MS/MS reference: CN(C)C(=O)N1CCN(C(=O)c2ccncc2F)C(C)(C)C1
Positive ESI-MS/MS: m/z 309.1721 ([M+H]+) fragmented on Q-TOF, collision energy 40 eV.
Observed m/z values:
DOMINANT, above 30% of base peak:
72.0455 / 98.0407 / 124.0201 / 167.0624 / 169.1344
INTERMEDIATE, 5-30%:
111.0924 / 113.0717 / 119.0610 / 139.0671 / 139.0876 / 143.0984 / 309.1729
Ion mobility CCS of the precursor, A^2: 173.6
